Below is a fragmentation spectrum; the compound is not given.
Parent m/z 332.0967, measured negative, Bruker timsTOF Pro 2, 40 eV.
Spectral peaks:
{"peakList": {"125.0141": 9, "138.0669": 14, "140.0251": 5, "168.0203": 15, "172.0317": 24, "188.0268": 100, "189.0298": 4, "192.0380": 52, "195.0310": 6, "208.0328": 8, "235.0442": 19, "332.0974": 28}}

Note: [M-H]- assumed; M = 332.0967 + 1.0073 = 333.1040 Da.
For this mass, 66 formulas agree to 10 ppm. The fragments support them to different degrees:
C15H13F2N5O2 +0.7 ppm, 100%
C16H17FN3O2P -0.8 ppm, 98%
C18H12FN5O +4.2 ppm, 98%
The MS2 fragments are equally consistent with C15H13F2N5O2 and with C18H12FN5O; C15H13F2N5O2 is the formula (+0.7 ppm, RDBE 11).
Diagnostic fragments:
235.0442 C10H5F2N4O-, loss of C5H7NO
195.0310 C10H3N4O-, loss of C5H9F2NO
168.0203 C9H2N3O-, loss of C6H10F2N2O
138.0669 C6H8N3O-, loss of C9H4F2N2O
125.0141 C8HN2-, loss of C7H11F2N3O2
With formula C15H13F2N5O2, the structure that explains the spectrum is c1(C2CCC(=O)NC2)noc(-c2cccc3[nH]c(C(F)F)nc23)n1.
